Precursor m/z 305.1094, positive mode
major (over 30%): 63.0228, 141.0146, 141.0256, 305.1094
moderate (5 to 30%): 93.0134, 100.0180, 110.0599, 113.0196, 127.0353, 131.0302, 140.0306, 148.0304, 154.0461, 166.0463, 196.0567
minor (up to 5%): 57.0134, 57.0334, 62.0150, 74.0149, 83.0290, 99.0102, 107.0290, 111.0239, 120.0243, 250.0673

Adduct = [M+H]+
Formula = C16H14F2N2O2
Instrument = Orbitrap ID-X, MSn scans merged into one pseudo-MS2
Collision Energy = merged NCE 20/30/40/60
